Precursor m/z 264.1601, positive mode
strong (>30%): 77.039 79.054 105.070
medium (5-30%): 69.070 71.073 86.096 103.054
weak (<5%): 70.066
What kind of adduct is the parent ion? [M+H]+
Neutral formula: C15H21NO3
Peak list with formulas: 105.070 C8H9+; 79.054 C6H7+; 77.039 C6H5+
Structure, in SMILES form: Cc1ccccc1CC(=O)NC(C(=O)O)C(C)(C)C
Instrument: Bruker timsTOF Pro 2
Collision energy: 60 eV
Collision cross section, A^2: 159.5
